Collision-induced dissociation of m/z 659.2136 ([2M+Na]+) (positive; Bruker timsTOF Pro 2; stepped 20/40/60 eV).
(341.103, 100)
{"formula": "C15H15FN4O3", "rdbe": "10"}
